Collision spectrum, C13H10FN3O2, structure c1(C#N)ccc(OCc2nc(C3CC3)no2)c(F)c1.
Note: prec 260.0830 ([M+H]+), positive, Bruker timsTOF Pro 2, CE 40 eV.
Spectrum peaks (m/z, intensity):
strong (>30%): 95.0303 102.0343 120.0257 122.0408 148.0313 150.0355
medium (5-30%): 75.0232 100.0181 117.0216 123.0488 124.0633 130.0420
weak (<5%): 79.0550 93.0139 105.0711 130.0274 130.0297 149.0263 151.0432
CCS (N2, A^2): 160.5
